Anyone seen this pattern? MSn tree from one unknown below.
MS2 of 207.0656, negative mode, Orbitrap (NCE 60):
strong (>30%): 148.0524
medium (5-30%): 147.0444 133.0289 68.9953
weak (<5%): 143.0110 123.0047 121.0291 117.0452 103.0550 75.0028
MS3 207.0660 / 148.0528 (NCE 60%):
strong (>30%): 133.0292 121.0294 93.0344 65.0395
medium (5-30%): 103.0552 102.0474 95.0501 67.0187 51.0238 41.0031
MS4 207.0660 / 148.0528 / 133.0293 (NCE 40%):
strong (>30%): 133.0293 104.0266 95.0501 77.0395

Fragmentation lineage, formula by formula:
C11H11O4-, minus C2H3O2 gives C9H8O2-, minus CH3 gives C8H5O2-
Which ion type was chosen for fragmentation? [M-H]-
Give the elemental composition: C11H12O4
Inferred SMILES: COc1ccc2c(c1)CC(C(=O)O)CO2
